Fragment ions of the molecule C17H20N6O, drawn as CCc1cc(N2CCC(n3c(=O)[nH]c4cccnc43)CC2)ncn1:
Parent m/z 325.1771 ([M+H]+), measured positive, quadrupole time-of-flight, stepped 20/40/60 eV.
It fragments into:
|mass/charge|Relative [%]|label|
|---|---|---|
|136.0514|8|C6H6N3O+|
|136.0879|66|C7H10N3+|
|162.1033|6|C9H12N3+|
|174.0671|9|C9H8N3O+|
|190.1347|27|C11H16N3+|
|325.1778|100|C17H21N6O+|
